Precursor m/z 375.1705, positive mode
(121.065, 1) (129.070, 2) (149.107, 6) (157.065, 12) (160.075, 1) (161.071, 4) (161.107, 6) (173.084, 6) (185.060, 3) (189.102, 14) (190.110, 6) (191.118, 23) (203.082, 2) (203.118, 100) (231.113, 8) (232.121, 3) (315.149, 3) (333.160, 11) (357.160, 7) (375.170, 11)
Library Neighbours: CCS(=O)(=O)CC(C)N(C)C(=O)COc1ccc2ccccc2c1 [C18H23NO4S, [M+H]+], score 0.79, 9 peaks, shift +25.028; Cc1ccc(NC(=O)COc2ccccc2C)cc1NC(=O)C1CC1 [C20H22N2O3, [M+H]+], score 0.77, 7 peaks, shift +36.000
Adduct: [M+H]+
Formula: C23H22N2O3
Fragments: 357.160 C23H21N2O2+, 333.160 C21H21N2O2+, 231.113 C13H15N2O2+, 203.118 C12H15N2O+, 191.118 C11H15N2O+, 190.110 C11H14N2O+, 189.102 C11H13N2O+, 157.065 C11H9O+
Neutral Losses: H2O (water) to 357.160; C2H2O (ketene) to 333.160
Smiles: CC(=O)N1CCCc2ccc(NC(=O)COc3ccc4ccccc4c3)cc21
Instrument: Orbitrap ID-X
Collision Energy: NCE 30%
